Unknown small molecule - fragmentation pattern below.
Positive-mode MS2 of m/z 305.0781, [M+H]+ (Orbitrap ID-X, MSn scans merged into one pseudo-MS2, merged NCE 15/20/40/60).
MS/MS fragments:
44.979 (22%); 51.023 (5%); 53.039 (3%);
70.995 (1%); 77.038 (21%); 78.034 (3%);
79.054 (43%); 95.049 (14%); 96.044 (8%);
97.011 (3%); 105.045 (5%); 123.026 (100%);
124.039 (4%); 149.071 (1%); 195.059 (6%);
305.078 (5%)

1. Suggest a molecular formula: C15H16N2OS2
2. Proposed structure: O=C(c1ccccn1)N1CCSC(c2cccs2)CC1
